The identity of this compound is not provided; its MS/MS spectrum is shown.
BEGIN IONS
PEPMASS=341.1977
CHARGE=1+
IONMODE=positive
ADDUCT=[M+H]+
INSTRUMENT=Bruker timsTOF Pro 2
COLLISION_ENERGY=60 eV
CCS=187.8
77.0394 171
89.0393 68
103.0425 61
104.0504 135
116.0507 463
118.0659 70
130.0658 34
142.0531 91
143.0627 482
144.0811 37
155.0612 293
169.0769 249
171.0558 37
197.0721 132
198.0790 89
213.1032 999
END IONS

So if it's [M+H]+, the molecule itself is 341.1977 - 1.0073 = 340.1904 Da.
39 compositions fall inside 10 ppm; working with C19H24N4O2 (+1.5 ppm; RDBE 10).
Going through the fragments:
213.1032 C13H13N2O+, loss of C6H12N2O
169.0769 C11H9N2+, loss of C8H16N2O2
155.0612 C10H7N2+, loss of C9H18N2O2
143.0627 C9H7N2+, loss of C10H18N2O2
77.0394 C6H5+, loss of C13H20N4O2; phenyl
Record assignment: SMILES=c1ccccc1-n1nc(C(=O)N2CC(C)C(C(N)=O)C2)cc1C(C)C; formula=C19H24N4O2
WARNING: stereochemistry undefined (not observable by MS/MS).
